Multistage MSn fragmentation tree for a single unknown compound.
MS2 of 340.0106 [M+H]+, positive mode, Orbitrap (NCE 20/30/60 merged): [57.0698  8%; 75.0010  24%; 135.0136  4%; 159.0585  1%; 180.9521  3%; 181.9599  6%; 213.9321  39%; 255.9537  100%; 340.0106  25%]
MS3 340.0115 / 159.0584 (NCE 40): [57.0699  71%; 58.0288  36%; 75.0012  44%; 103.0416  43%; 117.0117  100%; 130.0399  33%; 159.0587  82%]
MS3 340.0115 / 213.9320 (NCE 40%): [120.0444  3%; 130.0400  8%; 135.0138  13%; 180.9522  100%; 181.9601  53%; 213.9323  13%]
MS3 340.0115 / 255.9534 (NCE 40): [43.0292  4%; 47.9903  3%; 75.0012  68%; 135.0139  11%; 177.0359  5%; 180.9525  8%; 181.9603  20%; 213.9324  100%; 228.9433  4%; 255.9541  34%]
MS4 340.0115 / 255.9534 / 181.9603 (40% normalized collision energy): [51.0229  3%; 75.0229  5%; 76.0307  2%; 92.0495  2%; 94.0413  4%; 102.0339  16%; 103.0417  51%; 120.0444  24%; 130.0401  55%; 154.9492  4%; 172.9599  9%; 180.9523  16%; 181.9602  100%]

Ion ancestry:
C13H15BrN3OS+, minus C5H8O gives C8H7BrN3S+
- Which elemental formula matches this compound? C13H14BrN3OS
- Connectivity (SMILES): C(C(=O)Nc1nc(-c2ccc(Br)cc2)ns1)C(C)C
